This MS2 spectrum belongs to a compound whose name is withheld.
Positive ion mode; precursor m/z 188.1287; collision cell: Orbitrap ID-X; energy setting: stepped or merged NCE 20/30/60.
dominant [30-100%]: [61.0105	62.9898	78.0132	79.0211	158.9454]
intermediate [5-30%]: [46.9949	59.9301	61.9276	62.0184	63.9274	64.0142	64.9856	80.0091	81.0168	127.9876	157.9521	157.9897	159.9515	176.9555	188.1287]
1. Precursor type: [M+H-H2O]+
2. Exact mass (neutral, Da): 205.1314
3. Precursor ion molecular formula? C9H18NO3+
4. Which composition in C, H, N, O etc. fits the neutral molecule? C9H19NO4
5. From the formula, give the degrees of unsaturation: 1
6. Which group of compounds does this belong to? Lipids and lipid-like molecules > Fatty Acyls > Fatty amides
7. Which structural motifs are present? amide, alcohol
8. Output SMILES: CC(C)(CO)C(O)C(=O)NCCCO
